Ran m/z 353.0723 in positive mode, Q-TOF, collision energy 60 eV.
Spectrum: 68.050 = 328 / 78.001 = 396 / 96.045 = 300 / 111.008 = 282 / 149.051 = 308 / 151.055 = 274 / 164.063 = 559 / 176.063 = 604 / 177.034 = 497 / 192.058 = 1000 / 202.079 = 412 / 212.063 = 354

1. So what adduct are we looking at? [M+H]+
2. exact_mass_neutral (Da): 352.0642
3. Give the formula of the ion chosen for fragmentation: C14H14FN4O4S+
4. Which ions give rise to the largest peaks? 212.063 C12H7FN3+, 202.079 C11H9FN3+, 192.058 C9H7FN3O+, 176.063 C9H7FN3+, 164.063 C8H7FN3+, 149.051 C8H6FN2+, 78.001 CH4NOS+, 68.050 C4H6N+
5. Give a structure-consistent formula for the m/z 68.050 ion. C4H6N+
6. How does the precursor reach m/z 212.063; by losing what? C2H7NO4S
7. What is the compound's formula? C14H13FN4O4S
8. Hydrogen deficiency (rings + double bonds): 10
9. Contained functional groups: amide, sulfonamide, benzene ring, furan, imidazole, aryl fluoride
10. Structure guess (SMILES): CNS(=O)(=O)c1ccc(C(=O)Nc2nc3cc(F)ccc3n2C)o1
